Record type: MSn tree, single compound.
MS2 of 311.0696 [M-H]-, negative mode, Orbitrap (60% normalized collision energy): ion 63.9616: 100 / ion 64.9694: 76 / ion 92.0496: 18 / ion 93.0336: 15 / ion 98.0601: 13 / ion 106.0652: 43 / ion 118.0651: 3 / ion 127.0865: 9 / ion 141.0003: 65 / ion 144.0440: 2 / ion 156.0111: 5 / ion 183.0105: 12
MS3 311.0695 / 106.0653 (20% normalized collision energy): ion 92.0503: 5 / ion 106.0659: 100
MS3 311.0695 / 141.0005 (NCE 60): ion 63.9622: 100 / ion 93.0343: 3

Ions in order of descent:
C13H15N2O5S-, minus C7H10N2O3 gives C6H5O2S-
FORMULA: C13H16N2O5S
SMILES: CNC(=O)C1CCCN1S(=O)(=O)c1ccccc1C(=O)O
